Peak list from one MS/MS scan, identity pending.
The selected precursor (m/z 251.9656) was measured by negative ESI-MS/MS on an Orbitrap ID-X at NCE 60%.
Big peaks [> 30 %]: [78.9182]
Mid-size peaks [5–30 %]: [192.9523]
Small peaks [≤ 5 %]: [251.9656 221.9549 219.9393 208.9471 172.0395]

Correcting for [M-H]-, the parent compound comes out at 251.9656 + 1.0073 = 252.9729 Da.
The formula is C10H8BrNO2 (-3.8 ppm, RDBE 7).
Given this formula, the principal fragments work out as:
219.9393 C9H3BrNO-, loss of methanol (CH4O)
192.9523 C8H4BrN-, loss of C2H3O2
78.9182 Br-, loss of C10H7NO2; bromide
Portions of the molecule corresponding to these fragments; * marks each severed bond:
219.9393 *C(=O)c1c[nH]c2cc(Br)ccc12
192.9523 *c1c[nH]c2cc(Br)ccc12
Taken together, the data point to Methyl 6-bromo-1H-indole-3-carboxylate (C10H8BrNO2; COC(=O)c1c[nH]c2cc(Br)ccc12).
What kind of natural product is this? Alkaloids / Tryptophan alkaloids / Simple indole alkaloids
Which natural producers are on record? Iotrochota purpurea
